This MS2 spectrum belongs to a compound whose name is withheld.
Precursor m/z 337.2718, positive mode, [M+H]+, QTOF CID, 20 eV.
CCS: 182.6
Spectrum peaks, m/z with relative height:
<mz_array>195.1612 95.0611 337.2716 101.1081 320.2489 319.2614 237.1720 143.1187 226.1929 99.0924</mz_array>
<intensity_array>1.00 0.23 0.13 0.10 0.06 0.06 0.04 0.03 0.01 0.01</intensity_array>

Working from [M+H]+: M = 337.2718 - 1.0073 = 336.2645 Da.
Searched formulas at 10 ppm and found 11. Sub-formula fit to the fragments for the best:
C14H33FN6O2 -1.1 ppm, 17%
C17H32N6O +2.3 ppm, 100%
C15H37N4O2P -2.6 ppm, 17%
The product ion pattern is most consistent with C17H32N6O (mass error +2.3 ppm, RDBE 5).
Working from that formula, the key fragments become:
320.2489 C17H30N5O+, loss of ammonia (H3N)
319.2614 C17H31N6+, loss of water (H2O)
195.1612 C10H19N4+, loss of C7H14N2O
101.1081 C5H13N2+, loss of C12H20N4O
95.0611 C5H7N2+, loss of C12H26N4O
Identified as CC(C)CC(CN)NC(=O)N1CCCN(Cc2cnn(C)c2)CC1 (molecular formula C17H32N6O).
